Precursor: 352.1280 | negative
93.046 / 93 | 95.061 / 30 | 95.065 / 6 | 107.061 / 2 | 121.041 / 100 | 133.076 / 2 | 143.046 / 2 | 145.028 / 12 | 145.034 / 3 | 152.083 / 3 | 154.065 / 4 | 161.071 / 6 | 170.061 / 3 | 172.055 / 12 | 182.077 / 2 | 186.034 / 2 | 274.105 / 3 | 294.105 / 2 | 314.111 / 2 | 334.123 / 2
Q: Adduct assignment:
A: [M-H]-
Q: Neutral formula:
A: C17H18F3N3O2
Q: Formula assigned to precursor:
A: C17H17F3N3O2-
Q: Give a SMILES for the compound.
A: c1(C2CC(O)CN2C(=O)Cc2nc[nH]c2C)ccccc1C(F)(F)F
Q: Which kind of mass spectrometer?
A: Bruker timsTOF Pro 2
Q: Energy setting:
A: 40 eV
Q: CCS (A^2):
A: 181.5
